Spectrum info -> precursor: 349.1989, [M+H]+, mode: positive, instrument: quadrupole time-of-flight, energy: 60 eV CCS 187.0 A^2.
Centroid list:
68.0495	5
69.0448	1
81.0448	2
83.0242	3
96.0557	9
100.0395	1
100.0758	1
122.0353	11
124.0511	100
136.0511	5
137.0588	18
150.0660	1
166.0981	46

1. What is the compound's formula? C16H24N6O3
2. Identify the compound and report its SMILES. CCCc1cc(NC(=O)N2CC(OC)CC2c2nc(C)no2)n(C)n1
